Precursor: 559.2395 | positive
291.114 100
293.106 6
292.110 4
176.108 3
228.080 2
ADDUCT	[2M+Na]+
FORMULA	C13H20N2O2S
FRAGMENTS	291.114 C13H20N2NaO2S+
SMILES	O=C(c1cccs1)N1CCCN(CCCO)CC1
INSTRUMENT	Bruker timsTOF Pro 2
COLLISION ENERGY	20 eV
CCS	224.7
